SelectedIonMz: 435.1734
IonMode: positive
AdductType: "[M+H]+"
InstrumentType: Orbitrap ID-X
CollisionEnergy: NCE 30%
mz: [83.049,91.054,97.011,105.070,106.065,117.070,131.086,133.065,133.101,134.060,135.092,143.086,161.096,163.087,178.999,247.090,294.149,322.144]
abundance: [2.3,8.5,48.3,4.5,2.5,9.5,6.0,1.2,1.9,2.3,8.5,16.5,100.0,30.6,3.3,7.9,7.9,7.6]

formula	C25H26N2O3S
smiles	O=C(Cc1ccc(NC(=O)C2(c3ccccc3)CCOCC2)cc1)NCc1cccs1
